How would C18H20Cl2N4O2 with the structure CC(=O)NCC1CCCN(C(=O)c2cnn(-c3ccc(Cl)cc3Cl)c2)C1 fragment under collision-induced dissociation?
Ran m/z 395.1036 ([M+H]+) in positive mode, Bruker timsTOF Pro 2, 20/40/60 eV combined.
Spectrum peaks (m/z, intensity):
98.0968;4.2 "C6H12N+"
139.1237;15.2 "C8H15N2+"
141.1028;3.2 "C7H13N2O+"
171.9724;7.4
176.0143;8.8
183.1137;5.8 "C9H15N2O2+"
183.9725;6.9
204.0093;5.0
210.9830;5.1 "C9H5Cl2N2+"
211.9670;2.9
238.9781;100.0 "C10H5Cl2N2O+"
336.0676;5.2 "C16H16Cl2N3O+"
353.0933;4.8 "C16H19Cl2N4O+"
395.1035;33.4 "C18H21Cl2N4O2+"
